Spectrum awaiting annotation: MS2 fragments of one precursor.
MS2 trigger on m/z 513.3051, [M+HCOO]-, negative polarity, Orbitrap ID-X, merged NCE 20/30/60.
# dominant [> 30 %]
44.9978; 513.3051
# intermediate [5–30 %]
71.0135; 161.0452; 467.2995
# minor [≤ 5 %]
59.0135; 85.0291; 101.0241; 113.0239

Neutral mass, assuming [M+HCOO]-: 513.3051 - 44.9982 = 468.3069 Da.
There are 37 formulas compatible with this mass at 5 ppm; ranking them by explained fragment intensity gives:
C25H47F3S2 -0.5 ppm, 100%
C19H41FN6O6 -0.6 ppm, 100%
C27H45FO3S -1.0 ppm, 100%
C23H36N10O -1.0 ppm, 100%
C26H44O7 -3.9 ppm, 100%
Tie-break: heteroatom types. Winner C26H44O7 (-3.9 ppm, RDBE 5); runner-up C25H47F3S2 needs more element kinds.
Reading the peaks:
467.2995 C26H43O7-, loss of formic acid from the adduct (CH2O2)
161.0452 C6H9O5-, loss of C21H36O4
101.0241 C4H5O3-, loss of C23H40O6
71.0135 C3H3O2-, loss of C24H42O7
44.9978 CHO2-, loss of C26H44O7
Fragment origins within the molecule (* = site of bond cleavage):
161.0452 *C1OC(CO)C(O)C(O)C1O
101.0241 *C(O)C(O)C(*)CO
71.0135 *C(O)C(*)CO
Which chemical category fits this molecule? Lipids and lipid-like molecules > Prenol lipids > Terpene glycosides
Natural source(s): Smallanthus macvaughii
Answer: C26H44O7, CC1(O)CC23CCC4C(C)(C)C(OC5OC(CO)C(O)C(O)C5O)CCC4(C)C2CCC1C3
